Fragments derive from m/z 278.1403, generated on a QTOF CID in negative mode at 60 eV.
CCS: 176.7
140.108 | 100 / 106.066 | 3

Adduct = [M-H]-
Candidate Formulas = C15H21NO4 (+1.9 ppm), C8H18F5N5 (-2.4 ppm), C16H22FNS (+6.7 ppm), C8H18FN7O3 (+7.4 ppm), C15H22ClN3 (-9.5 ppm); 13 CHNOPSFCl formulas within 10 ppm
Formula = C15H21NO4
Fragments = 140.108 C8H14NO-, 106.066 C7H8N-
Groups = carboxylic acid, amide, furan
Smiles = Cc1cc(CNC(=O)C2CCCC2(C)C)oc1C(=O)O
Name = 5-{[(2,2-dimethylcyclopentyl)formamido]methyl}-3-methylfuran-2-carboxylic acid
